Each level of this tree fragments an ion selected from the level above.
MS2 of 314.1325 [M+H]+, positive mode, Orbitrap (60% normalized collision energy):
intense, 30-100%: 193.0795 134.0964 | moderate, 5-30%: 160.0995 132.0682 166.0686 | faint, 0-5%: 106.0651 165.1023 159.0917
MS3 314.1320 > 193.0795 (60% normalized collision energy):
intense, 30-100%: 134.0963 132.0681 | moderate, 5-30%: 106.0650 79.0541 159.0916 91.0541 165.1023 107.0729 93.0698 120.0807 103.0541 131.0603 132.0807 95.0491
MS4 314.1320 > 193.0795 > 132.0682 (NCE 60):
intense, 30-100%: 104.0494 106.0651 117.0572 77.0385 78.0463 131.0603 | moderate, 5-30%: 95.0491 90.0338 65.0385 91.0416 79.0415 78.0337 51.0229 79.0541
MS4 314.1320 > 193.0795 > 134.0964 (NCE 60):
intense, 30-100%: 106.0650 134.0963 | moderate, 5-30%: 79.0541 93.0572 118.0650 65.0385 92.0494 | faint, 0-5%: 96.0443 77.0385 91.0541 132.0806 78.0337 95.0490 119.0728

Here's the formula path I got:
C17H20N3OS+ -(C7H7NO)-> C10H13N2S+ -(C2H5S)-> C8H8N2+
C17H20N3OS+ -(C7H7NO)-> C10H13N2S+ -(CHNS)-> C9H12N+
{"formula": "C17H19N3OS", "smiles": "c1cccc(NC(=O)CSc2nc(C)c3c(n2)CCCC3)c1", "name": "2-[(4-methyl-5,6,7,8-tetrahydroquinazolin-2-yl)sulfanyl]-N-phenylacetamide"}
